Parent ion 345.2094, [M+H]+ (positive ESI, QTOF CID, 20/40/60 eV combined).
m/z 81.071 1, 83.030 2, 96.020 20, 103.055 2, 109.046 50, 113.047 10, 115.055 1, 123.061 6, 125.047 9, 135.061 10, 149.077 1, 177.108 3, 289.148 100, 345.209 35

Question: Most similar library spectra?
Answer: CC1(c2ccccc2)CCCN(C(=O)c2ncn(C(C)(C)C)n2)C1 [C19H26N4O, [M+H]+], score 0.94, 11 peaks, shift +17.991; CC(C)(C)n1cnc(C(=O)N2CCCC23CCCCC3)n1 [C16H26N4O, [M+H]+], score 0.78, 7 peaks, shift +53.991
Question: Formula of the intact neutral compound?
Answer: C19H25FN4O
Question: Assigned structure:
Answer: CC1(Cc2ccc(F)cc2)CCCN1C(=O)c1ncn(C(C)(C)C)n1
Question: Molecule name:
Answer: 1-tert-butyl-3-{2-[(4-fluorophenyl)methyl]-2-methylpyrrolidine-1-carbonyl}-1H-1,2,4-triazole
